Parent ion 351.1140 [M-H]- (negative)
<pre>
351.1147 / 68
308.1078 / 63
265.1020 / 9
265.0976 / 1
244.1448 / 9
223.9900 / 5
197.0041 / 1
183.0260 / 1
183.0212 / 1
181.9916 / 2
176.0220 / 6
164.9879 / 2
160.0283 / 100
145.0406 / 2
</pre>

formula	C15H20N4O4S
fragments	308.1078 C14H18N3O3S-; 160.0283 C8H4N2O2-
rdbe	8
smiles	O=S(=O)(NCCC1CCCNC1)c1ccc2[nH]c(=O)[nH]c(=O)c2c1
instrument	Bruker timsTOF Pro 2
collision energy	40 eV
ccs	178.0
